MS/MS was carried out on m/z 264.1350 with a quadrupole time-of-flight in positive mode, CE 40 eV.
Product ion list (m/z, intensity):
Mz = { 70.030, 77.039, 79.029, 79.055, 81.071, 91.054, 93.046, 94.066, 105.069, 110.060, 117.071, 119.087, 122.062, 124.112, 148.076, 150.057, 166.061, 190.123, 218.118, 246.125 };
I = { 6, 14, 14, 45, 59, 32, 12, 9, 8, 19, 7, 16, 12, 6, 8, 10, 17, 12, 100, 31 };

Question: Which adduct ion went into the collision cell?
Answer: [M+H]+
Question: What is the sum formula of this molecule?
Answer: C13H17N3O3
Question: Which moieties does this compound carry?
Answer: carboxylic acid, aniline nitrogen, morpholine
Question: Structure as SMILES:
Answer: n1nc(C(=O)O)ccc1N1CCOC2(CCCC2)C1
